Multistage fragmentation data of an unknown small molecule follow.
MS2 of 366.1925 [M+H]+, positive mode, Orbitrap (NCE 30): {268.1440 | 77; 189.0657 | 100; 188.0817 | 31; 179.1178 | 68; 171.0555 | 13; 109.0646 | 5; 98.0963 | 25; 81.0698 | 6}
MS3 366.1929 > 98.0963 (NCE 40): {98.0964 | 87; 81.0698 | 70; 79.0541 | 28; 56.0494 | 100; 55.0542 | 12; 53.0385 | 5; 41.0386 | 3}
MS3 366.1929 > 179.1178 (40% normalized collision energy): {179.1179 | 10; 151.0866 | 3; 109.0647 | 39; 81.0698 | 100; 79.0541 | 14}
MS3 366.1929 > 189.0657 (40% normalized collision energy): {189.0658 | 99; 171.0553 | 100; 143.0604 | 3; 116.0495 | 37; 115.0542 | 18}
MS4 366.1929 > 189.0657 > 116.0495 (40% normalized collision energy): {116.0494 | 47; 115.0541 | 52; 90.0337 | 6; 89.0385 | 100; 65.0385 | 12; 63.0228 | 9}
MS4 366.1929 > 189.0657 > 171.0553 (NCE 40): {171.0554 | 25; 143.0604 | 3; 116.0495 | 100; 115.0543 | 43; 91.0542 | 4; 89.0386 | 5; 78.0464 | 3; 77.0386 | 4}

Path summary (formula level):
C20H24N5O2+ -(C14H12N4O2)-> C6H12N+
C20H24N5O2+ -(C10H9N3O)-> C10H15N2O+
C20H24N5O2+ -(C10H15N3)-> C10H9N2O2+ -(H2O)-> C10H7N2O+
Formula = C20H23N5O2
Name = N-[1-(3-ETHYL-1,2,4-OXADIAZOL-5-YL)CYCLOHEXYL]-3-PHENYL-1H-PYRAZOLE-5-CARBOXAMIDE
Smiles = c1ccc(-c2cc(C(=O)NC3(c4nc(CC)no4)CCCCC3)[nH]n2)cc1
